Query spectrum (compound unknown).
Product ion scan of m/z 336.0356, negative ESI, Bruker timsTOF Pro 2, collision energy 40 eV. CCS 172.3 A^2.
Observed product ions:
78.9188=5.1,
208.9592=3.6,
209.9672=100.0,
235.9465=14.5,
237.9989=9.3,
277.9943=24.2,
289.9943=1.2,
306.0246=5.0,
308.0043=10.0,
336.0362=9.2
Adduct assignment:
[M-H]-
What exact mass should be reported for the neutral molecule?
337.0426
Report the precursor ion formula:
C14H15BrN3O2-
Main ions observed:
308.0043 C12H11BrN3O2-; 277.9943 C11H9BrN3O-; 237.9989 C9H9BrN3-; 235.9465 C8H3BrN3O-; 209.9672 C7H5BrN3-
Which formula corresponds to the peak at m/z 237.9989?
C9H9BrN3-
Loss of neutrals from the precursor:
C2H4 (ethylene) to 308.0043
Characteristic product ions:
78.9188 = bromide
Write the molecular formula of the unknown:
C14H16BrN3O2
What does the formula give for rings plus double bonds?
8
Moieties:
amide; benzene ring; imidazole; aryl bromide
Compound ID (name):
N-(6-bromo-1-ethyl-1H-1,3-benzodiazol-2-yl)oxolane-3-carboxamide
Q: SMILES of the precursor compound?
CCn1c(NC(=O)C2CCOC2)nc2ccc(Br)cc21
